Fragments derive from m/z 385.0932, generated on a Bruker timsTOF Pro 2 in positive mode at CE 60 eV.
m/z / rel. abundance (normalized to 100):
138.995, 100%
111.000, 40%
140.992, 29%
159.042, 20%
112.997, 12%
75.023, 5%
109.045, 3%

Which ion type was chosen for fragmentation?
[M+H]+
Anyone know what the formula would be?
C18H16ClF3N2O2
Identified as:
3-[(2-chlorophenyl)formamido]-N-{[3-(trifluoromethyl)phenyl]methyl}propanamide
Tentative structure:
C(=O)(CCNC(=O)c1ccccc1Cl)NCc1cccc(C(F)(F)F)c1
